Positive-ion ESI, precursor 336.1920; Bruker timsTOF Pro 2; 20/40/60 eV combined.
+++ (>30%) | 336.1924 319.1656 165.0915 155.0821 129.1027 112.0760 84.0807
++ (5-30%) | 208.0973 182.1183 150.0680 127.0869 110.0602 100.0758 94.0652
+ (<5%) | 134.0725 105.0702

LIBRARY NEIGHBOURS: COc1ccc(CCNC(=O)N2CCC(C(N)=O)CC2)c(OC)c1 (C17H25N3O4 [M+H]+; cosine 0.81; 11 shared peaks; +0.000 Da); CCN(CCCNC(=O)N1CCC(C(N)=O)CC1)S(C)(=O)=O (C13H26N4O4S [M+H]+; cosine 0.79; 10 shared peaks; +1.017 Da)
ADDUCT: [M+H]+
FORMULA: C17H25N3O4
DIAGNOSTIC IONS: 84.0807 = tetrahydropyridinium (piperidine type)
RDBE: 7
GROUPS: amide; methoxy; urea; benzene ring; piperidine
SMILES: COc1ccc(CCNC(=O)N2CCCC(C(N)=O)C2)cc1OC
